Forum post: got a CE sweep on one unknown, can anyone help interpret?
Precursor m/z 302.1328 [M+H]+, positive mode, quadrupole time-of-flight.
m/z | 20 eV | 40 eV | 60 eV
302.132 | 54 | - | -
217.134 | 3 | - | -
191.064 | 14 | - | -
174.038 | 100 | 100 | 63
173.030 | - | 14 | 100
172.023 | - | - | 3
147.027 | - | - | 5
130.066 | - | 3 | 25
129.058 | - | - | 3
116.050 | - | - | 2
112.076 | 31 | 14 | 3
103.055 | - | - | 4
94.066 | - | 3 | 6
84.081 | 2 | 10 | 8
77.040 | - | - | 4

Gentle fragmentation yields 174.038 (C10H8NS+) as the main ion, while stronger fragmentation makes 173.030 (C10H7NS+) the main ion.
{"formula": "C16H19N3OS", "smiles": "O=C(NC(c1ccccc1)c1nccs1)C1CCNCC1", "name": "N-[phenyl(1,3-thiazol-2-yl)methyl]piperidine-4-carboxamide"}
